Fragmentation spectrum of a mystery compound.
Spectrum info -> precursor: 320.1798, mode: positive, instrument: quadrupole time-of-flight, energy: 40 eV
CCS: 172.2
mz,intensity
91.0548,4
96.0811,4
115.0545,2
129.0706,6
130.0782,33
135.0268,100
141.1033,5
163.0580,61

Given [M+H]+, one obtains M = 320.1798 - 1.0073 = 319.1725 Da.
10 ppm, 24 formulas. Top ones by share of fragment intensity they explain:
C17H25N3OS +2.2 ppm, 100%
C10H22FN9S +7.0 ppm, 94%
C17H22FN3O2 +9.1 ppm, 25%
C14H21N7O2 -9.9 ppm, 25%
Alternative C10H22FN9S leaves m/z 141.1033 unexplained; C17H25N3OS annotates it as C7H13N2O+.
We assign C17H25N3OS, which fits the MS/MS peaks best (+2.2 ppm; RDBE = 7).
The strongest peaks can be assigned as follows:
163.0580 C10H11S+, loss of C7H15N3O
141.1033 C7H13N2O+, loss of C10H13NS
135.0268 C8H7S+, loss of C9H19N3O
130.0782 C10H10+, loss of C7H16N3OS
129.0706 C10H9+, loss of C7H17N3OS
96.0811 C6H10N+, loss of C11H16N2OS
91.0548 C7H7+, loss of C10H19N3OS; benzyl/tropylium
The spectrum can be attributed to 2-{4-[(2,3,4,5-tetrahydro-1-benzothiepin-5-yl)amino]piperidin-1-yl}acetamide, C17H25N3OS, NC(=O)CN1CCC(NC2CCCSc3ccccc32)CC1.
